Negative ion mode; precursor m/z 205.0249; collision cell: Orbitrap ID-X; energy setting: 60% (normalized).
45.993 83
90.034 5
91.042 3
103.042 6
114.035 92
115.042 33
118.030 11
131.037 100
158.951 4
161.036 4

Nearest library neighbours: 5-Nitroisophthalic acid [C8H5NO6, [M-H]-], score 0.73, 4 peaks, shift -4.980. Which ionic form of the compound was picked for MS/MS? [M-H]-. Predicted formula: C9H6N2O4. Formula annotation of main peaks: 161.036 C8H5N2O2-; 131.037 C8H5NO-; 115.042 C8H5N-; 114.035 C8H4N-; 45.993 NO2-. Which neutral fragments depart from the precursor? CO2 (carbon dioxide) to 161.036. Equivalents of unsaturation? 8. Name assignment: 7-Nitroindole-2-carboxylic acid. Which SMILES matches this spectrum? O=C(O)c1cc2cccc([N+](=O)[O-])c2[nH]1.
